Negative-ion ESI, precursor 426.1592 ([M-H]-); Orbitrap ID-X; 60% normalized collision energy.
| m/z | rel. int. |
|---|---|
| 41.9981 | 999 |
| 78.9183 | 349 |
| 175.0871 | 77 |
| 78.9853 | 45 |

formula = C23H26ClN3O3
fragments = 175.0871 C10H11N2O-; 41.9981 CNO-
smiles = O=C1NCCN(C(=O)NCC2(c3cccc(Cl)c3)CCOCC2)C1c1ccccc1
